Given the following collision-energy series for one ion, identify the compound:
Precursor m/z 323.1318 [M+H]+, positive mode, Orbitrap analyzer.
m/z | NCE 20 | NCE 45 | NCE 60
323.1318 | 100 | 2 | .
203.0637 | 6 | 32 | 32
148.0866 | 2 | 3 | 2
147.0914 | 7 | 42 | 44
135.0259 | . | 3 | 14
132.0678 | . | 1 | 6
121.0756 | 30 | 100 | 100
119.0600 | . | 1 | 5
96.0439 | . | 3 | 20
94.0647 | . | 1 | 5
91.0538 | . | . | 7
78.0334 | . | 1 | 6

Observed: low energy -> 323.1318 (C18H19N4S+) base peak; high energy -> 121.0756 (C7H9N2+) base peak.
- What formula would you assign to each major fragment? 203.0637 C11H11N2S+, 147.0914 C9H11N2+, 121.0756 C7H9N2+
- State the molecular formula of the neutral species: C18H18N4S
- Structure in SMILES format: c1ccc(-c2csc(N3CCN(c4ccccn4)CC3)n2)cc1
